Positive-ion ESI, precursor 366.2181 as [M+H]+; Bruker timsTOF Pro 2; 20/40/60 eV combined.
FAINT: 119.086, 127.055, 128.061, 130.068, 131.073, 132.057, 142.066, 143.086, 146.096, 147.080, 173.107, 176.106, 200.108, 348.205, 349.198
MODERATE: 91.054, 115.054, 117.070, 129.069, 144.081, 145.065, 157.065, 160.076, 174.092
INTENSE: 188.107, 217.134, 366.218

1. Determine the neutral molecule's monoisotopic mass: 365.2103
2. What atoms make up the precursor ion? C22H28N3O2+
3. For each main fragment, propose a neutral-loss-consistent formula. 217.134 C13H17N2O+, 188.107 C12H14NO+, 145.065 C10H9O+
4. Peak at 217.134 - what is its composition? C13H17N2O+
5. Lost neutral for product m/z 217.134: C9H11NO
6. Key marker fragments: 91.054 = benzyl/tropylium
7. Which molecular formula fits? C22H27N3O2
8. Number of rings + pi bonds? 11
9. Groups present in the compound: amide, methoxy, secondary amine, benzene ring, piperazine
10. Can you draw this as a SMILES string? COc1ccccc1C1CNCCN1C(=O)c1ccc2c(c1)CCNCC2
11. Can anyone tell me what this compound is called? 7-[2-(2-methoxyphenyl)piperazine-1-carbonyl]-2,3,4,5-tetrahydro-1H-3-benzazepine
